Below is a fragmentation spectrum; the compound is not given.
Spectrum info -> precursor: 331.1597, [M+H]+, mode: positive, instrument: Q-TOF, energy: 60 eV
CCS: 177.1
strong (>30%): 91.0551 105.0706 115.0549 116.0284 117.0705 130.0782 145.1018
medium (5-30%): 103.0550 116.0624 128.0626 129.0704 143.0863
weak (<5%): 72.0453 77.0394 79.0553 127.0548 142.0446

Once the [M+H]+ adduct is accounted for, M = 331.1597 - 1.0073 = 330.1524 Da.
For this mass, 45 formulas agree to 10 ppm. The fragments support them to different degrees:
C14H23FN4O2S -0.5 ppm, 100%
C17H22N4OS +3.0 ppm, 100%
C14H20F2N4O3 +6.3 ppm, 100%
C10H19FN10S +7.7 ppm, 100%
Candidates C17H22N4OS and C14H20F2N4O3 share identical fragment coverage; final call C17H22N4OS (+3.0 ppm, RDBE 9).
Top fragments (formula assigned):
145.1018 C11H13+, loss of C6H10N4OS
117.0705 C9H9+, loss of C8H14N4OS
116.0284 C3H6N3S+, loss of C14H17NO
105.0706 C8H9+, loss of C9H14N4OS
91.0551 C7H7+, loss of C10H16N4OS; benzyl/tropylium
Cleaved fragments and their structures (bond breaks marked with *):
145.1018 *C1CCCCc2ccccc21
117.0705 *CCCc1ccccc1*
116.0284 *Sc1nnc(C)[nH]1
105.0706 *CCc1ccccc1*
Annotated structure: 3-[(5-methyl-4H-1,2,4-triazol-3-yl)sulfanyl]-N-{6,7,8,9-tetrahydro-5H-benzo[7]annulen-5-yl}propanamide (C17H22N4OS), Cc1nnc(SCCC(=O)NC2CCCCc3ccccc32)[nH]1
